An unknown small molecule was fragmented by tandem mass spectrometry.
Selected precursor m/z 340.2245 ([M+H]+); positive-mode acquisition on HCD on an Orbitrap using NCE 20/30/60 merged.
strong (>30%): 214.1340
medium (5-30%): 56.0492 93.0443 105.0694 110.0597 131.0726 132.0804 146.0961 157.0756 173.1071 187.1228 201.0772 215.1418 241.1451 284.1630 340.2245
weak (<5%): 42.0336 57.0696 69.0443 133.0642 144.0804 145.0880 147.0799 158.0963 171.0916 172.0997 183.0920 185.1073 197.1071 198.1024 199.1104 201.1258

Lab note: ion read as [M+H]+, so M = 340.2245 - 1.0073 = 339.2172 Da.
Note: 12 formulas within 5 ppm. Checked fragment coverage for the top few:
C18H25N7 +0.2 ppm, 93%
C10H29N9O2S +2.2 ppm, 59%
C15H26FN7O -3.1 ppm, 46%
C17H29F4NO -3.8 ppm, 63%
m/z 187.1228 fits C18H25N7 (as C12H15N2+) and rules out C17H29F4NO.
Most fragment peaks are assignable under C18H25N7, so it is kept (+0.2 ppm, RDBE 10).
How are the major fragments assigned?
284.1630 C14H18N7+, loss of butene (C4H8)
214.1340 C13H16N3+, loss of C5H10N4
187.1228 C12H15N2+, loss of C6H11N5
105.0694 C8H9+, loss of C10H17N7
93.0443 C5H5N2+, loss of C13H21N5
Interpreted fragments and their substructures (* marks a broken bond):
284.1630 *n1nnnc1CNc1cnn(-c2cc(C)ccc2C)c1C
214.1340 *CNc1cnn(-c2cc(C)ccc2C)c1C
187.1228 *c1cnn(-c2cc(C)ccc2C)c1C
105.0694 *c1cc(C)ccc1C
Taken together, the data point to Cc1ccc(C)c(-n2ncc(NCc3nnnn3C(C)(C)C)c2C)c1 (C18H25N7).
